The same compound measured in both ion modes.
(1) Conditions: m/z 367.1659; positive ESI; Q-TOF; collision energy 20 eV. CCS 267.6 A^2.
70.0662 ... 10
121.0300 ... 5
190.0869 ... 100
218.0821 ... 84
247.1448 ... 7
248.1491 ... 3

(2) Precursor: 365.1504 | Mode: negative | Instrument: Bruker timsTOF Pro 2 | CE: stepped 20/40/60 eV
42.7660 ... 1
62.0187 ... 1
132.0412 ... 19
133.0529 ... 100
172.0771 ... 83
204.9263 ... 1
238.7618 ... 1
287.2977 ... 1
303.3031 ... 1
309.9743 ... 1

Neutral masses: 366.1586 from 367.1659 as [M+H]+, 366.1577 from 365.1504 as [M-H]-.
Elemental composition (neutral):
C21H22N2O4
Annotate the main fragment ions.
from the [M-H]- precursor, 172.0771 C11H10NO-, 133.0529 C8H7NO-
Molecular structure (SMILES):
COc1ccc2c(c1)CCN2C(=O)C1CCCN1C(=O)c1ccccc1O
Putative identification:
2-[2-(5-methoxy-2,3-dihydro-1H-indole-1-carbonyl)pyrrolidine-1-carbonyl]phenol
